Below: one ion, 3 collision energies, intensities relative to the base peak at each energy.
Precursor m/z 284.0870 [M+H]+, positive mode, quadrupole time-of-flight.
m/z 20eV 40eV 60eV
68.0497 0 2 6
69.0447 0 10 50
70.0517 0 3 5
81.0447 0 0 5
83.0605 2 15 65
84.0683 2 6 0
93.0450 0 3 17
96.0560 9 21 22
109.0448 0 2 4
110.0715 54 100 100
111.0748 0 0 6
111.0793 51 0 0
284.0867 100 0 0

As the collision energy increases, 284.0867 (C12H15FN3O2S+) gives way to 110.0715 (C5H8N3+) as the dominant ion.
Annotated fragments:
110.0715 C5H8N3+; 96.0560 C4H6N3+; 93.0450 C5H5N2+; 83.0605 C4H7N2+; 69.0447 C3H5N2+
Molecular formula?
C12H14FN3O2S
Please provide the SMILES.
Cc1ccc(F)cc1S(=O)(=O)N(C)c1cnn(C)c1
